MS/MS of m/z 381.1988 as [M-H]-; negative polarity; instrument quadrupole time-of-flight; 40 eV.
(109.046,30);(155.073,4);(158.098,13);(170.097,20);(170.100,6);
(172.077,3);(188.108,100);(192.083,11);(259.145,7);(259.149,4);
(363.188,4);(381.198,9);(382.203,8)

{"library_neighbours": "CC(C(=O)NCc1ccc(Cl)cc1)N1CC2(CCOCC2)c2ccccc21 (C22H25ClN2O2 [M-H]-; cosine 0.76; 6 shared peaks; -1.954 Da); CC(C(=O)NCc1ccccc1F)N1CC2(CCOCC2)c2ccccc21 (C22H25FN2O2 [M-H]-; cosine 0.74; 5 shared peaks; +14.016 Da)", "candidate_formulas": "C14H30N4O8 (-0.8 ppm), C23H27FN2O2 (+1.1 ppm), C11H30N10OS2 (+4.0 ppm), C17H32ClFN2O4 (+6.8 ppm), C13H31FN8S2 (-9.5 ppm); 57 CHNOPSFCl formulas within 10 ppm", "formula": "C23H27FN2O2", "precursor_ion": "C23H26FN2O2-", "name": "2-{1,2-dihydrospiro[indole-3,4'-oxan]-1-yl}-N-[2-(4-fluorophenyl)ethyl]propanamide", "smiles": "CC(C(=O)NCCc1ccc(F)cc1)N1CC2(CCOCC2)c2ccccc21"}
